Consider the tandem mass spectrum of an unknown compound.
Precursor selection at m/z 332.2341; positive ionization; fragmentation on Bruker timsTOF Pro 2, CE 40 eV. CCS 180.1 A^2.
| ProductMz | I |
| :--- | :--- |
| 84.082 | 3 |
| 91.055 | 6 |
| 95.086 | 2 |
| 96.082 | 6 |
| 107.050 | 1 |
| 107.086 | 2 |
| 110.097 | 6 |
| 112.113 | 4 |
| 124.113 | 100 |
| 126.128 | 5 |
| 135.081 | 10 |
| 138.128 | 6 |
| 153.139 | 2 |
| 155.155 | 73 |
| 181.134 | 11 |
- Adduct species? [M+H]+
- Top-ranked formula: C19H29N3O2
- What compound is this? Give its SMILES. CCOc1ccccc1CNC(=O)N1CCCC1C1CCCN1C
- Compound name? N-[(2-ethoxyphenyl)methyl]-1'-methyl-[2,2'-bipyrrolidine]-1-carboxamide
